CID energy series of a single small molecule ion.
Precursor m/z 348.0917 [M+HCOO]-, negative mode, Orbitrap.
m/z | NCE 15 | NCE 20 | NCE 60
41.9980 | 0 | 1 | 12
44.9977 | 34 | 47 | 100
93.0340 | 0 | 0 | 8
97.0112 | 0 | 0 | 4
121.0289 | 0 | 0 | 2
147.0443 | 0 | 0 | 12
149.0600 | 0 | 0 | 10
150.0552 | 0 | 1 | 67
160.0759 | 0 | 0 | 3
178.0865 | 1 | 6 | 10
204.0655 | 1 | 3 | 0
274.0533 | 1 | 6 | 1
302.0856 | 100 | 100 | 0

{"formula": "C16H17NO3S", "smiles": "O=C(Cc1cccs1)NCC1(O)CCOc2ccccc21"}
